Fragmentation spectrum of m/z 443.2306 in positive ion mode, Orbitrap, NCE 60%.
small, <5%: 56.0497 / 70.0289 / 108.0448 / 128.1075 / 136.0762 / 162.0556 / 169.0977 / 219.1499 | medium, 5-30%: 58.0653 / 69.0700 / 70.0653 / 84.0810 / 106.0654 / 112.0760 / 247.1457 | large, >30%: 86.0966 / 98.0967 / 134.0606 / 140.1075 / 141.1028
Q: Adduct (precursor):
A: [M+H]+
Q: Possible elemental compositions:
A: C15H32ClF5N6O (-3.0 ppm), C20H34N4O5S (-3.8 ppm), C23H30N4O5 (+3.9 ppm); 63 CHNOPSFCl formulas within 5 ppm
Q: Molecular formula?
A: C23H30N4O5
Q: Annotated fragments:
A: 141.1028 C7H13N2O+, 140.1075 C8H14NO+, 134.0606 C8H8NO+, 98.0967 C6H12N+, 86.0966 C5H12N+
Q: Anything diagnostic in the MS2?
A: 84.0810 = tetrahydropyridinium (piperidine type)
Q: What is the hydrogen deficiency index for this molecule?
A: 11
Q: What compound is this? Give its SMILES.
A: CCC1(CC)NC(=O)N(CC(=O)N2CC(C(=O)N3CCCCC3)Oc3ccccc32)C1=O
